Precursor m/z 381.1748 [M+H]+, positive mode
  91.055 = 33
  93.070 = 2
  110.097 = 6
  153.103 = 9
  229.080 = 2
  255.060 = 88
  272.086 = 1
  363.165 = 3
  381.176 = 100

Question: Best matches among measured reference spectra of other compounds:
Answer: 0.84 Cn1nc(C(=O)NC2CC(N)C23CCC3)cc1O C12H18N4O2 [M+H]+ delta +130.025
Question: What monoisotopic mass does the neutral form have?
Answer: 380.1671
Question: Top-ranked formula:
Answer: C21H24N4OS
Question: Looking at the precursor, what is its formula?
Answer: C21H25N4OS+
Question: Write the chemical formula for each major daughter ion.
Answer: 255.060 C14H11N2OS+; 153.103 C8H13N2O+; 110.097 C7H12N+; 91.055 C7H7+
Question: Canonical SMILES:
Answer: Cc1nn(Cc2ccccc2)c2sc(C(=O)NC3CC4CNC(C4)C3)cc12
Question: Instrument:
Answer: Bruker timsTOF Pro 2
Question: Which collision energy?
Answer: stepped 20/40/60 eV
Question: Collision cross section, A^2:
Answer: 201.1
